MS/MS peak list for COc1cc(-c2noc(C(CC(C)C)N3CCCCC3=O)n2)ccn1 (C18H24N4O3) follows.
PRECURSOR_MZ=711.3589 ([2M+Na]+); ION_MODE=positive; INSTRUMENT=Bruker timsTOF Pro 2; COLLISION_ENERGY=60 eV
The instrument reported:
m/z        Abundance  Ion
168.140    3          C10H18NO+
168.147    2
172.050    6          C9H6N3O+
218.115    9
367.174    100        C18H24N4NaO3+
CCS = 253.0
